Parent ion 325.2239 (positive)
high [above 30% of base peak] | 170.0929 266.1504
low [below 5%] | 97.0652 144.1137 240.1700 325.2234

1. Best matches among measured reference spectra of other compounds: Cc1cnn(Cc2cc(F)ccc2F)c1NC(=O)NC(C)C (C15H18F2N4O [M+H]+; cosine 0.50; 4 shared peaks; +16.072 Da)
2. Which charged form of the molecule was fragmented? [M+H]+
3. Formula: C16H28N4O3
4. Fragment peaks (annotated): 266.1504 C13H20N3O3+; 170.0929 C7H12N3O2+; 144.1137 C6H14N3O+
5. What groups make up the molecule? amide; imide; tertiary amine; urea; piperazine
6. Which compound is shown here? 1-[2-(4-cyclopentanecarbonylpiperazin-1-yl)acetyl]-3-propylurea
7. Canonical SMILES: CCCNC(=O)NC(=O)CN1CCN(C(=O)C2CCCC2)CC1
8. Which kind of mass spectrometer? Bruker timsTOF Pro 2
9. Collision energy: 20 eV
10. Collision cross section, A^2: 189.8
